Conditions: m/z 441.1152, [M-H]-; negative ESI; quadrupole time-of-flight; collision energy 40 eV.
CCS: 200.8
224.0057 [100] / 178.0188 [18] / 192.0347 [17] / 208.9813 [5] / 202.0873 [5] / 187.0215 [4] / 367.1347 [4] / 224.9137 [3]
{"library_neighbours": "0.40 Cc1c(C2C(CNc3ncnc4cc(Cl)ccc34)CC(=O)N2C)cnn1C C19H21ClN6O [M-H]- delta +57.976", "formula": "C22H23ClN4O2S", "precursor_ion": "C22H22ClN4O2S-", "smiles": "COc1ccc(C(NC(=O)CSc2nnc(-c3ccc(Cl)cc3)n2C)C2CC2)cc1"}
